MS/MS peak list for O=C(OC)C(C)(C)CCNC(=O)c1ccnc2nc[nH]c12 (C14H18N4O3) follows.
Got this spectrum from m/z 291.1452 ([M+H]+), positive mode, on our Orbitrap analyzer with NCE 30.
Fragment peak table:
164.045:999 259.119:233[C13H15N4O2+] 129.091:176[C7H13O2+] 175.062:116[C8H7N4O+] 163.061:98[C7H7N4O+] 291.145:52[C14H19N4O3+] 73.065:46[C4H9O+] 69.070:37[C5H9+] 146.035:36[C7H4N3O+] 145.051:34[C7H5N4+] 231.124:21[C12H15N4O+]
